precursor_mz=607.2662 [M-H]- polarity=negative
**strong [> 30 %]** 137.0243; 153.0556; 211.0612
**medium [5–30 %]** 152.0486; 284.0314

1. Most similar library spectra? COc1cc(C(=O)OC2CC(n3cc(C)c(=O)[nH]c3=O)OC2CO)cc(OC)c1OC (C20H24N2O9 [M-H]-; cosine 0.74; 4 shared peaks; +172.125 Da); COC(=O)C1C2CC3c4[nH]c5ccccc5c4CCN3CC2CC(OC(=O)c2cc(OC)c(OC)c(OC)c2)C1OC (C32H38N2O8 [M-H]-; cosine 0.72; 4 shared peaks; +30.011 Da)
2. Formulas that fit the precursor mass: C33H40N2O9 (+0.2 ppm), C20H43Cl2FN10O6 (+1.1 ppm), C23H37F4N10O3P (+1.8 ppm), C27H42ClN8O4P (-3.4 ppm); 277 CHNOPSFCl formulas within 5 ppm
3. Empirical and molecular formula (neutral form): C33H40N2O9
4. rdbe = 15
5. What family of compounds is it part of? Alkaloids and derivatives > Yohimbine alkaloids
6. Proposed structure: COC(=O)C1C2CC3c4[nH]c5cc(OC)ccc5c4CCN3CC2CC(OC(=O)c2cc(OC)c(OC)c(OC)c2)C1OC
7. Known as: reserpine
8. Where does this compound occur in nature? Rauvolfia serpentina, Rauvolfia verticillata, among others
9. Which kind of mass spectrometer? Orbitrap ID-X
10. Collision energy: NCE 60%
